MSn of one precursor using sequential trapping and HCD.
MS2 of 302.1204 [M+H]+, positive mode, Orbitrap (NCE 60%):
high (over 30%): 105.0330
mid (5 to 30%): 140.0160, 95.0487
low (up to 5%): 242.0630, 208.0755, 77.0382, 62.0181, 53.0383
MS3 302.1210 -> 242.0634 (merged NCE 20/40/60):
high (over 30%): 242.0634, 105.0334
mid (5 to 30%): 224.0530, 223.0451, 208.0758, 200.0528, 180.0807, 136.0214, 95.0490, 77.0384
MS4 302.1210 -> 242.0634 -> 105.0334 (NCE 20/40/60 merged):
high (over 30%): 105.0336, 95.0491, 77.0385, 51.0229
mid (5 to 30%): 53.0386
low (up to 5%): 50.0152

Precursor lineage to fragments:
C17H20NO2S+ -(C3H8O)-> C14H12NOS+ -(C7H7NS)-> C7H5O+
{"formula": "C17H19NO2S", "smiles": "CC(C)n1cccc(C(O)CC(=O)c2ccccc2)c1=S", "name": "3-hydroxy-3-(1-isopropyl-2-thioxo-1,2-dihydro-3-pyridinyl)-1-phenyl-1-propanone"}
